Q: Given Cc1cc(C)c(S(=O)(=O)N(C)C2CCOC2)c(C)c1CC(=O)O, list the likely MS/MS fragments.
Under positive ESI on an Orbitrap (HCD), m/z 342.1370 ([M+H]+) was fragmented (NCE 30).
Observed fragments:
177.0907  100 (C11H13O2+); 84.0804  52 (C5H10N+); 159.0800  29 (C11H11O+); 149.0957  26 (C10H13O+); 135.0800  23 (C9H11O+); 131.0851  15 (C10H11+); 133.1008  9 (C10H13+); 121.1007  8 (C9H13+); 100.0753  8 (C5H10NO+); 71.0488  5 (C4H7O+); 72.0804  4 (C4H10N+); 120.0439  4; 107.0851  4; 72.0440  3 (C3H6NO+); 195.1012  2
